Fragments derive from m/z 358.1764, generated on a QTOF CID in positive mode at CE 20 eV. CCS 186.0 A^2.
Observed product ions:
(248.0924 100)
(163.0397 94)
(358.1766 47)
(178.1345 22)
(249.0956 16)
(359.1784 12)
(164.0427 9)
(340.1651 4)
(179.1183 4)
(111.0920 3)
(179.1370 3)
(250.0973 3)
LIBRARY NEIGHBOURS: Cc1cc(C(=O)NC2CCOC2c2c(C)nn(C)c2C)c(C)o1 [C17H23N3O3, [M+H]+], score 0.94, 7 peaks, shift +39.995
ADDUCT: [M+H]+
NEUTRAL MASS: 357.1689
CANDIDATE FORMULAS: C19H23N3O4 (+0.7 ppm), C10H22F3N9S (+5.7 ppm), C12H28FN5O2S2 (+6.4 ppm), C17H22F3N3O2 (+7.6 ppm), C12H23ClF3N7 (+10.0 ppm); 54 CHNOPSFCl formulas within 10 ppm
FORMULA: C19H23N3O4
GROUPS: amide; benzene ring; pyrazole
SMILES: Cc1nn(C)c(C)c1C1OCCC1NC(=O)c1cccc2c1OCCO2
